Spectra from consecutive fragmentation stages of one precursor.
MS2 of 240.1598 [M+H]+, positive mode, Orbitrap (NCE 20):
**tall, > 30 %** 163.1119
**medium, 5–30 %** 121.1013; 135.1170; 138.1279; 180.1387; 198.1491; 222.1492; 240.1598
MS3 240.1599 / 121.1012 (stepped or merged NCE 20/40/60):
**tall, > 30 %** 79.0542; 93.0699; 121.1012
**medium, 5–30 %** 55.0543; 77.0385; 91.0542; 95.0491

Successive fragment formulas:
C13H22NO3+, minus C4H9NO3 gives C9H13+
formula	C13H21NO3
name	(5E,7E)-3-acetamidoundeca-5,7-dienoic acid
smiles	O=C(C)NC(CC=CC=CCCC)CC(=O)O
